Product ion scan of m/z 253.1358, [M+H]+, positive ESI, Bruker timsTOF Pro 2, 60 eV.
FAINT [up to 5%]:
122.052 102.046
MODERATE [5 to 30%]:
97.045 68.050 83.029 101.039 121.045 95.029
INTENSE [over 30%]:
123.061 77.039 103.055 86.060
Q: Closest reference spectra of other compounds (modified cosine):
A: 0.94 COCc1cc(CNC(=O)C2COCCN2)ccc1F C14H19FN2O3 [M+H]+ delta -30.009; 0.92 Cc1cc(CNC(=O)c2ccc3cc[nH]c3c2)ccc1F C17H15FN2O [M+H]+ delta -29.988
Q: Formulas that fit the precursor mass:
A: C11H22FO3P (-2.1 ppm), C13H17FN2O2 (+4.4 ppm), C10H21FN2O2S (-8.9 ppm), C16H16N2O (+9.0 ppm); 12 CHNOPSFCl formulas within 10 ppm
Q: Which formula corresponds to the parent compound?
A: C13H17FN2O2
Q: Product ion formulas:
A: 123.061 C8H8F+, 103.055 C8H7+, 97.045 C6H6F+, 86.060 C4H8NO+, 77.039 C6H5+
Q: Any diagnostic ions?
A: 77.039 = phenyl
Q: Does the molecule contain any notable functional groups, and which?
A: amide, alcohol, secondary amine, benzene ring, pyrrolidine, aryl fluoride
Q: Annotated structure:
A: Cc1cc(CNC(=O)C2CC(O)CN2)ccc1F
